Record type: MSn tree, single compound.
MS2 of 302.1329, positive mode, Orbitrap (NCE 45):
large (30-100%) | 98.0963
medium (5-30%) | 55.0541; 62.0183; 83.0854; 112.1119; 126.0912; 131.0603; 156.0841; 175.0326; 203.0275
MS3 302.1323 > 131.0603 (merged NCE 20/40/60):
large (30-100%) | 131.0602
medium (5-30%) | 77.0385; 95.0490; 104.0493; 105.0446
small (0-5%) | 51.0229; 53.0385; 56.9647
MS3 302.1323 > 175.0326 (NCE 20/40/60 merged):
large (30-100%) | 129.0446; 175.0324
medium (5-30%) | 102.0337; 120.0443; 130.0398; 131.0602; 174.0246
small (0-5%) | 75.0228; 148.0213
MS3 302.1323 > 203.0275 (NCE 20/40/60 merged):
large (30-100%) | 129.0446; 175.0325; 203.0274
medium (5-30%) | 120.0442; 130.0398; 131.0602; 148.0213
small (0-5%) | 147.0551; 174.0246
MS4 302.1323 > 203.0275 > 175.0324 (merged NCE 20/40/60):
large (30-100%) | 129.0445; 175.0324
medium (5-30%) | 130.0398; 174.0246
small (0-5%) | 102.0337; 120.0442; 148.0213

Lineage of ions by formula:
C16H20N3OS+ -(C8H13NOS)-> C8H7N2+
C16H20N3OS+ -(C7H13NO)-> C9H7N2S+
C16H20N3OS+ -(C6H13N)-> C10H7N2OS+ -(CO)-> C9H7N2S+
- How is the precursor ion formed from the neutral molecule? [M+H]+
- Formula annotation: C16H19N3OS
- Any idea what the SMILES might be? O=C(CSc1ncnc2ccccc12)N1CCCCCC1
